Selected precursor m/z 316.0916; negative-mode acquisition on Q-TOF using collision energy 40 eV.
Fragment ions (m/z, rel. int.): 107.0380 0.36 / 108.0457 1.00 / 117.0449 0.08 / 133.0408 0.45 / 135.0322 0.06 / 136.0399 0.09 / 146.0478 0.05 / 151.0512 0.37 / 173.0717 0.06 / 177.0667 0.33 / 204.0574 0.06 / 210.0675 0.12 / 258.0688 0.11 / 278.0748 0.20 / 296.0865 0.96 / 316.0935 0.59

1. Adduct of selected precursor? [M-H]-
2. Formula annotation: C13H14F3N3O3
3. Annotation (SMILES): Cc1cncc(C(=O)NC2CCN(CC(F)(F)F)C2=O)c1O
4. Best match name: 4-hydroxy-5-methyl-N-[2-oxo-1-(2,2,2-trifluoroethyl)pyrrolidin-3-yl]pyridine-3-carboxamide
